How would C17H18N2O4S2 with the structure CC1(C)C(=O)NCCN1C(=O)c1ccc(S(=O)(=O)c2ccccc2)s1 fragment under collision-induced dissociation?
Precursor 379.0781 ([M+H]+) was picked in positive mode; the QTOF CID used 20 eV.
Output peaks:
250.984   0.23 C11H7O3S2+, 293.042   0.05 C13H13N2O2S2+, 294.027   0.60 C13H12NO3S2+, 351.084   1.00 C16H19N2O3S2+
379.080   0.18 C17H19N2O4S2+
Ion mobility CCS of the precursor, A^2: 190.9
